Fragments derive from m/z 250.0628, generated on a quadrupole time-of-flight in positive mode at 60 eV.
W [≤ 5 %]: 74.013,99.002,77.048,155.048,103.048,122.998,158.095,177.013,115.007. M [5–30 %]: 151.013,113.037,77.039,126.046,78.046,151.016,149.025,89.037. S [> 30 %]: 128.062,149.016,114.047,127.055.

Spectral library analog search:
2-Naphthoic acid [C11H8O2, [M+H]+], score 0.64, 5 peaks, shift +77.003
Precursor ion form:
[M+H-CH3OH]+
State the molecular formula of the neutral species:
C14H16ClNO3
Q: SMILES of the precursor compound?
C(=O)(OC)C1CCC(=O)N(C)C1c1cccc(Cl)c1
